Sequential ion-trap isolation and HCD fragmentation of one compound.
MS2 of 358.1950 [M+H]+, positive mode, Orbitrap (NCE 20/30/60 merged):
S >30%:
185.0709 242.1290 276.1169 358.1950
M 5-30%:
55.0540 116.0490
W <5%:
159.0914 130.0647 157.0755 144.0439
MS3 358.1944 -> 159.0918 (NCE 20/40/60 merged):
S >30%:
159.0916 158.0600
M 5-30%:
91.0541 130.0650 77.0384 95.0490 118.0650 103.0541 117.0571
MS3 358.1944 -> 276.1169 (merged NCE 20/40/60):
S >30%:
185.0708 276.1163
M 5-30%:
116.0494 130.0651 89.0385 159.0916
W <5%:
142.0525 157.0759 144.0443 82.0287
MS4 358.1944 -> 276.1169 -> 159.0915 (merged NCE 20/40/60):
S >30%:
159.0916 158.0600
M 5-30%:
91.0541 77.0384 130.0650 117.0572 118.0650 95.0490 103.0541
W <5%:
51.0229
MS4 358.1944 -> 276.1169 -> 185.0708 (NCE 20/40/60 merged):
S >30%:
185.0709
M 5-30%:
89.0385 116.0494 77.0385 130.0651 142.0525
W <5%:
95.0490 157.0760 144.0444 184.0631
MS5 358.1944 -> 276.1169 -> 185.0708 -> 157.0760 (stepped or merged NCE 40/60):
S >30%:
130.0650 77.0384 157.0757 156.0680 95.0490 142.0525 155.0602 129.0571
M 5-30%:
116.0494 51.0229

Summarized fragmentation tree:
C20H28N3OS+ -(C10H17NOS)-> C10H11N2+
C20H28N3OS+ -(C6H10)-> C14H18N3OS+ -(C4H7NOS)-> C10H11N2+
C20H28N3OS+ -(C6H10)-> C14H18N3OS+ -(C3H9NS)-> C11H9N2O+ -(CO)-> C10H9N2+
Q: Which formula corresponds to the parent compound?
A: C20H27N3OS
Q: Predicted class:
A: Organoheterocyclic compounds > Azoles > Pyrazoles
Q: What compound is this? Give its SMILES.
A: Cc1cc(C(=O)NCCCSC2CCCCC2)n(-c2ccccc2)n1
Q: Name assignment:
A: N-[3-(CYCLOHEXYLSULFANYL)PROPYL]-3-METHYL-1-PHENYL-1H-PYRAZOLE-5-CARBOXAMIDE
